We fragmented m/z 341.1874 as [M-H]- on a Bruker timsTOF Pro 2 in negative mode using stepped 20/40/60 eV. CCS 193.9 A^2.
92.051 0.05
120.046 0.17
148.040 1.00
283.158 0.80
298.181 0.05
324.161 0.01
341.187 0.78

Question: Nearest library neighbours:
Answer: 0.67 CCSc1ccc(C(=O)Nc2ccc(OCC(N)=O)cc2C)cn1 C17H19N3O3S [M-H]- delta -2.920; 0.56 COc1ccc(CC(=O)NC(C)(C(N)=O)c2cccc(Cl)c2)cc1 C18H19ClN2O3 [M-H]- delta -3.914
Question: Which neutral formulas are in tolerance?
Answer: C20H26N2O3 (+1.0 ppm), C10H27FN8O2S (-4.4 ppm), C14H28F2N2O5 (-5.7 ppm); 38 CHNOPSFCl formulas within 10 ppm
Question: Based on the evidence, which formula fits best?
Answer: C20H26N2O3
Question: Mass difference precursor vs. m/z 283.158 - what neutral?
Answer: C2H4NO
Question: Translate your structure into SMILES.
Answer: Cc1cc(OCC(N)=O)ccc1NC(=O)C12CC3CC(CC(C3)C1)C2
